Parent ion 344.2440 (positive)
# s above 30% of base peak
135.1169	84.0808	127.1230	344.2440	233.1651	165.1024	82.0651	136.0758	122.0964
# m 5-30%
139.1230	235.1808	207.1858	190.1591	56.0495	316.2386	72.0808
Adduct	[M+H]+
Candidate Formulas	C19H29N5O (-1.4 ppm), C14H29F4N5 (+2.4 ppm), C16H30FN5O2 (-4.7 ppm); 6 CHNOPSFCl formulas within 5 ppm
Formula	C19H29N5O
Smiles	Cc1c(C(=O)NC23CC4CC(CC(C4)C2)C3)nnn1C1CCNCC1
Instrument	Orbitrap ID-X
Collision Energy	30% (normalized)
